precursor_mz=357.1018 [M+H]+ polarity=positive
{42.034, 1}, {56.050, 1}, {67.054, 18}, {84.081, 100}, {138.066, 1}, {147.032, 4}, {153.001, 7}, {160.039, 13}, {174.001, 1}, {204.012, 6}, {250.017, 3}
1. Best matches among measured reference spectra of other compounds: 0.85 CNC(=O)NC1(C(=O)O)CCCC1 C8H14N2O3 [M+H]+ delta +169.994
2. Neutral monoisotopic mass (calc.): 356.0943
3. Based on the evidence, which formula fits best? C17H16N4O3S
4. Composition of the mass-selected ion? C17H17N4O3S+
5. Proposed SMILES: NC1(c2noc(-c3csc(-c4ccc5c(c4)OCO5)n3)n2)CCCC1
6. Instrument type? Orbitrap ID-X
7. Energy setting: 60% (normalized)
